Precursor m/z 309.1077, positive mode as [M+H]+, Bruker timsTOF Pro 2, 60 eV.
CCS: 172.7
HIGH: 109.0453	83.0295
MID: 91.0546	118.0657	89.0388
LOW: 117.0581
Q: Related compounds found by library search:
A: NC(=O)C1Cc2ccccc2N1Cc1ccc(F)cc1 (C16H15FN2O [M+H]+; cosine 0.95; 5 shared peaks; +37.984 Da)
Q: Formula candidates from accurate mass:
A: C14H16N2O6 (-1.3 ppm), C15H17FN2O2S (+3.1 ppm), C12H18F6S (-9.5 ppm); 55 CHNOPSFCl formulas within 10 ppm
Q: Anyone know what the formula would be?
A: C15H17FN2O2S
Q: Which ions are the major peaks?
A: 109.0453 C7H6F+; 91.0546 C7H7+; 89.0388 C7H5+
Q: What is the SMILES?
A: Cc1c(F)cccc1S(=O)(=O)NCC(N)c1ccccc1
